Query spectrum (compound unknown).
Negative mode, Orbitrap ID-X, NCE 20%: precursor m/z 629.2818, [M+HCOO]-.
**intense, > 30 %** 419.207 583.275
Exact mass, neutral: 584.2833. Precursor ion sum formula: C30H45O14-. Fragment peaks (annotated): 583.275 C29H43O12-, 419.207 C23H31O7-. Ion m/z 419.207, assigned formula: C23H31O7-. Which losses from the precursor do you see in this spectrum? CH2O2 (formic acid from the adduct) to 583.275. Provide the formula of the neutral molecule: C29H44O12. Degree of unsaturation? 8. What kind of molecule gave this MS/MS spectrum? Steroids and steroid derivatives / Steroid lactones. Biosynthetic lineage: Terpenoids > Steroids > Cardenolides. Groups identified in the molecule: lactone, alcohol, glycoside, steroid-type tetracycle. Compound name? ouabain. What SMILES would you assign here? CC1OC(OC2CC(O)C3(CO)C4C(O)CC5(C)C(C6=CC(=O)OC6)CCC5(O)C4CCC3(O)C2)C(O)C(O)C1O.
